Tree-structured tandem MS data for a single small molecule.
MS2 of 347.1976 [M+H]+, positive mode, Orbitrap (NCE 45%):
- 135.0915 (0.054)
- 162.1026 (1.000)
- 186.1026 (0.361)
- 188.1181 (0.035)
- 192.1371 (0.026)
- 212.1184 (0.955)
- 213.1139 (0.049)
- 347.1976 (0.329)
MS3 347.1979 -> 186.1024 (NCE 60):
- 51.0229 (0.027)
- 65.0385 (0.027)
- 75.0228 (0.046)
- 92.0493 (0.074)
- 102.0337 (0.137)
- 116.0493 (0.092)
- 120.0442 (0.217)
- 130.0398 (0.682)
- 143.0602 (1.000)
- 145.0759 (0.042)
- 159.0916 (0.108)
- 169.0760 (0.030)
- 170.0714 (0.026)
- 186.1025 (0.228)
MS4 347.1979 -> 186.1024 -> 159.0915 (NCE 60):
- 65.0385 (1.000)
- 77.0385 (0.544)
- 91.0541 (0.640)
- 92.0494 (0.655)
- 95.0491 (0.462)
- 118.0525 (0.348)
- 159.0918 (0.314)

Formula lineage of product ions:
C20H23N6+ -(C9H11N3)-> C11H12N3+ -(CHN)-> C10H11N2+
FORMULA: C20H22N6
SMILES: Cc1nc2ccccc2nc1N1CCN(c2ncnc3c2CCC3)CC1
